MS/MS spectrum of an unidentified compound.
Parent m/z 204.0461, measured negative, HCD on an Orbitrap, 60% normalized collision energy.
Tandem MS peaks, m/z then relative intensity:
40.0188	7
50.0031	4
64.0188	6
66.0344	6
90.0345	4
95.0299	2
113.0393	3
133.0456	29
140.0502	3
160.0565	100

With [M-H]- as the ion type, we get M = 204.0461 + 1.0073 = 205.0534.
How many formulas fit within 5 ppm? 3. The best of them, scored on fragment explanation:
C6H9ClFN5 +1.6 ppm, 21%
C11H8FNO2 -2.6 ppm, 100%
C14H7NO +3.0 ppm, 20%
Fragment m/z 160.0565 (C10H7FN-) is derivable from C11H8FNO2 only; C6H9ClFN5 lacks the atoms for it.
Given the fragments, C11H8FNO2 is the most plausible formula (-2.6 ppm; RDBE 8).
Which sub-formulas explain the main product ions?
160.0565 C10H7FN-, loss of carbon dioxide (CO2)
140.0502 C10H6N-, loss of CHFO2
66.0344 C4H4N-, loss of C7H3FO2
64.0188 C4H2N-, loss of C7H5FO2
Substructure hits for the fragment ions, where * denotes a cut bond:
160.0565 *c1c[nH]cc1-c1ccc(F)cc1
140.0502 *c1ccc(-c2c[nH]cc2*)cc1
66.0344 *c1c[nH]cc1*
64.0188 *c1c[nH]cc1*
The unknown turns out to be 4-(4-fluorophenyl)-1H-pyrrole-3-carboxylic acid; its formula is C11H8FNO2 and its SMILES is O=C(O)c1c[nH]cc1-c1ccc(F)cc1.
